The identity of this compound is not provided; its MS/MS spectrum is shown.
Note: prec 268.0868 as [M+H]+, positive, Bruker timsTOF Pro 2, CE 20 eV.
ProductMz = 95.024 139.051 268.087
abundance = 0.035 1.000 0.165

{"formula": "C10H13N5O2S", "smiles": "CCc1nnc(NC(=O)c2cnn(CCO)c2)s1"}
